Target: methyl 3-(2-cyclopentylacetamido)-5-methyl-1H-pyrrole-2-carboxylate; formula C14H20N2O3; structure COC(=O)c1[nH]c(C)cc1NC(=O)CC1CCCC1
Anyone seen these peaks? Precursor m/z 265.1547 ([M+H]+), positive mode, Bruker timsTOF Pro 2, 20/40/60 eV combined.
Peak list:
+++ [30-100%] | 123.0557 [C6H7N2O+]
++ [5-30%] | 83.0855 [C6H11+] / 95.0606 [C5H7N2+] / 155.0821 [C7H11N2O2+] / 233.1292 [C13H17N2O2+]
+ [0-5%] | 111.0808 [C7H11O+] / 247.1449 [C14H19N2O2+]
CCS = 163.5
